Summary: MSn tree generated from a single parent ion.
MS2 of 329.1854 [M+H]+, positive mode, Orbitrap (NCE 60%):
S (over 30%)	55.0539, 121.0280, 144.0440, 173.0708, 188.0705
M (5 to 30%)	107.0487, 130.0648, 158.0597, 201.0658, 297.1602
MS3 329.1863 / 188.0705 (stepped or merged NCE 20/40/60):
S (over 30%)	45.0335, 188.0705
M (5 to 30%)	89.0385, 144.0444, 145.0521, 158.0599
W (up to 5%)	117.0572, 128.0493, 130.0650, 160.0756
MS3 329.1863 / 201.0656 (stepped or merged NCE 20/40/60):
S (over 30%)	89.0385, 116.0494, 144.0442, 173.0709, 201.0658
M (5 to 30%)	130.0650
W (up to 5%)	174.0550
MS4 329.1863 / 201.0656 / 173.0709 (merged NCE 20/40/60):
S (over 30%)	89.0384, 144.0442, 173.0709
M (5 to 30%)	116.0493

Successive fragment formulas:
C19H25N2O3+, minus C8H15NO gives C11H10NO2+
C19H25N2O3+, minus C8H16O gives C11H9N2O2+, minus CO gives C10H9N2O+
1. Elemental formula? C19H24N2O3
2. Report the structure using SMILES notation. COC(=O)c1cn(CC(=O)NC2CCCCCC2)c2ccccc12
